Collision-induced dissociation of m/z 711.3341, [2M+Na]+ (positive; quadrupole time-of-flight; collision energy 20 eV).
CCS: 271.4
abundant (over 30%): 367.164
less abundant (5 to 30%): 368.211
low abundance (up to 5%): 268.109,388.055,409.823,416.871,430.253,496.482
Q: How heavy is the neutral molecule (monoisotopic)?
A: 344.1736
Q: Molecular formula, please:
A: C19H24N2O4
Q: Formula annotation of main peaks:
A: 367.164 C19H24N2NaO4+
